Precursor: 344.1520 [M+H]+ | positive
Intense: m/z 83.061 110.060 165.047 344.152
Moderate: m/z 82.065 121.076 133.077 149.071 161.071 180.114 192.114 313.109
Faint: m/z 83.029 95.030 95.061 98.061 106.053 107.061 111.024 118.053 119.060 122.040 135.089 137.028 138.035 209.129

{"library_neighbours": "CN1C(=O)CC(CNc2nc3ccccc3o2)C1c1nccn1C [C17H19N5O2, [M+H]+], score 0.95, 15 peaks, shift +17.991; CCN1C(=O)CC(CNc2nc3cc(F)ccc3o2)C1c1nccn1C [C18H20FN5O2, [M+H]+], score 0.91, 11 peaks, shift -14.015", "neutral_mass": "343.1445", "formula": "C17H18FN5O2", "fragments": "165.047 C8H6FN2O+, 110.060 C6H8NO+, 83.061 C4H7N2+", "name": "(4S,5R)-4-{[(5-fluoro-1,3-benzoxazol-2-yl)amino]methyl}-1-methyl-5-(1-methyl-1H-imidazol-2-yl)pyrrolidin-2-one", "smiles": "CN1C(=O)CC(CNc2nc3cc(F)ccc3o2)C1c1nccn1C", "instrument": "Bruker timsTOF Pro 2", "collision_energy": "20/40/60 eV combined", "ccs": "179.1"}
